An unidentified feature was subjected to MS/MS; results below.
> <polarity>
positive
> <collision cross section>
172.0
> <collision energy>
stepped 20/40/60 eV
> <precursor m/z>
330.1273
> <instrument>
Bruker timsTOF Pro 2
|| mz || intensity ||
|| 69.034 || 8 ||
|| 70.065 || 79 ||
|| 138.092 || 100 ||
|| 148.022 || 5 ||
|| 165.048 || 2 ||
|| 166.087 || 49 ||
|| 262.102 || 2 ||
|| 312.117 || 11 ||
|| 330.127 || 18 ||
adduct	[M+H]+
fragments	312.117 C17H18N3OS+; 166.087 C9H12NO2+; 138.092 C8H12NO+; 70.065 C4H8N+; 69.034 C4H5O+
diagnostic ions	70.065 = pyrrolinium (proline/pyrrolidine immonium)
formula	C17H19N3O2S
smiles	O=C(NCc1nc2ccccc2s1)C1CCCN1C(=O)C1CC1
